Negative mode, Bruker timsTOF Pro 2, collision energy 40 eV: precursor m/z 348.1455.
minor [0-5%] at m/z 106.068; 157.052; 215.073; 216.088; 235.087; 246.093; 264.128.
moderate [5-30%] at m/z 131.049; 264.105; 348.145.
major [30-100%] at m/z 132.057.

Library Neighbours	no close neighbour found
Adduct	[M-H]-
Neutral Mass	349.1539
Candidate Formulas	C19H19N5O2 (-3.1 ppm), C11H21ClFN9O (-4.0 ppm), C12H25F2NO8 (-5.9 ppm); 54 CHNOPSFCl formulas within 10 ppm
Formula	C19H19N5O2
Fragments	132.057 C7H6N3-, 131.049 C9H7O-
Smiles	C(=O)(NC1CC1)c1ccc(C)c(NC(=O)c2cnc3[nH]c(C)nc3c2)c1
